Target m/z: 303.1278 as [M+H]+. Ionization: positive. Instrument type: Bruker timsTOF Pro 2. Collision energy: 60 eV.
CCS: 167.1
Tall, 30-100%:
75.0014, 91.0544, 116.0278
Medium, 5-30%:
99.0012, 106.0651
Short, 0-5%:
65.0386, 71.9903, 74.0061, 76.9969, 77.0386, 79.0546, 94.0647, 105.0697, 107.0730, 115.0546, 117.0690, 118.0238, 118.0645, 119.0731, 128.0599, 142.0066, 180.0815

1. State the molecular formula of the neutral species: C15H18N4OS
2. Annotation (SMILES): Cc1nnc(NC(=O)NC(Cc2ccccc2)C2CC2)s1
